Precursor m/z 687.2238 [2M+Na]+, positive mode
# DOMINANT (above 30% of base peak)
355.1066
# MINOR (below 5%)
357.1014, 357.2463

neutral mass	332.1170
formula	C15H19F3N2OS
instrument	Bruker timsTOF Pro 2
collision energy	40 eV
ccs	239.9
